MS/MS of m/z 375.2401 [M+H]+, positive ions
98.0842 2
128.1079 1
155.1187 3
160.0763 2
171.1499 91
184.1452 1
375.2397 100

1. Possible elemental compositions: C13H30N10OS (+0.9 ppm), C20H30N4O3 (+2.8 ppm), C17H32ClFN6 (-8.8 ppm), C16H26N10O (+9.9 ppm); 33 CHNOPSFCl formulas within 10 ppm
2. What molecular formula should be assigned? C20H30N4O3
3. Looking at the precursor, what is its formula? C20H31N4O3+
4. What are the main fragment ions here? 171.1499 C9H19N2O+; 155.1187 C8H15N2O+
5. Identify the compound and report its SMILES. CCC(CO)N1CCN(Cc2nc(COc3cc(C)cc(C)c3)no2)CC1
6. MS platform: Bruker timsTOF Pro 2
7. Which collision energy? 20 eV
8. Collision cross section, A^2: 185.0
